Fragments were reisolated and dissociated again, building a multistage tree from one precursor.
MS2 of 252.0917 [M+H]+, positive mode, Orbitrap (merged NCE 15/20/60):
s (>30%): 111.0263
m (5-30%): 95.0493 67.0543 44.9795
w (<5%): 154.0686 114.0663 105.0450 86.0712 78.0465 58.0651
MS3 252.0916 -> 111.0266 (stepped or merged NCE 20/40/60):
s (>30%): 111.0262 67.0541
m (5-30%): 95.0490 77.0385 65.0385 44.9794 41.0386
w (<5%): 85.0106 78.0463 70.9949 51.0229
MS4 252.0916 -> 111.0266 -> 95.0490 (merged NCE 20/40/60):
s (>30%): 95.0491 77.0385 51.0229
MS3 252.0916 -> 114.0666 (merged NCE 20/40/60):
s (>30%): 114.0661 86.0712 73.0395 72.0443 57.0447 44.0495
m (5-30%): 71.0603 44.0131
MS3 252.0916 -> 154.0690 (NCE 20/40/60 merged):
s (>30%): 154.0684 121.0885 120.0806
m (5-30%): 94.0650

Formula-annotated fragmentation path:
C10H14N5OS+ -(C4H7N5O)-> C6H7S+
C10H14N5OS+ -(C2H2N4O)-> C8H12NS+
1. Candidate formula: C10H13N5OS
2. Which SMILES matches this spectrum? CC(c1cccs1)N(C)C(=O)Cn1cnnn1
